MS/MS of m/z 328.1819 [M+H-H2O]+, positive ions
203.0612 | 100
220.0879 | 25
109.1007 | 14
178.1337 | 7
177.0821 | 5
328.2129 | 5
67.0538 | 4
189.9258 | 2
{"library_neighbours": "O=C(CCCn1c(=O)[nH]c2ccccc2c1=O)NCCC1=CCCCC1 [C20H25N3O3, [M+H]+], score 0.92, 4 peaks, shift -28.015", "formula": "C19H24FN3O2", "fragments": "220.0879 C11H11FN3O+, 203.0612 C11H8FN2O+, 177.0821 C10H10FN2+, 109.1007 C8H13+, 67.0538 C5H7+", "smiles": "Cn1cc(-c2ccc(F)c(C(=O)NCC3(C)CCCCC3O)c2)cn1", "instrument": "Orbitrap ID-X", "collision_energy": "30% (normalized)"}
